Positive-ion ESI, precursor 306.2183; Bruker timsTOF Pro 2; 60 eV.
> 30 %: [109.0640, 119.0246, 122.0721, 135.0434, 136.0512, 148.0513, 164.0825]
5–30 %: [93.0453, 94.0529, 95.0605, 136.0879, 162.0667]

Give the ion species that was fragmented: [M+H]+
Major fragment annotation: 164.0825 C8H10N3O+; 162.0667 C8H8N3O+; 136.0879 C7H10N3+; 119.0246 C6H3N2O+; 109.0640 C7H9O+
State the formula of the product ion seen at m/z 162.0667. C8H8N3O+
Which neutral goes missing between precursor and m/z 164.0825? C9H18O
Give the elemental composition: C17H27N3O2
Double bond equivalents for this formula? 6
Identify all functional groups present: amide; aniline nitrogen; pyridine
Structure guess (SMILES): CCN(CC)c1ccc(NC(=O)C2CCOC2C(C)C)cn1
